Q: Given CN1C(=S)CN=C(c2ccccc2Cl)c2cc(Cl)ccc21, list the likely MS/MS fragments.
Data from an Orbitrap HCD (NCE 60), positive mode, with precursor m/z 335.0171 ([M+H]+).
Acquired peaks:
89.0384:2[C7H5+] 124.0074:3[C7H5Cl+] 190.0655:3[C14H8N+] 191.0731:10[C14H9N+] 199.0310:17 226.0420:100[C14H9ClN+] 227.0499:4[C14H10ClN+] 232.0997:3 239.0376:2[C14H8ClN2+] 261.0108:88[C14H9Cl2N+] 267.0687:3 301.0298:3 302.0377:21 318.9868:2[C15H9Cl2N2S+]
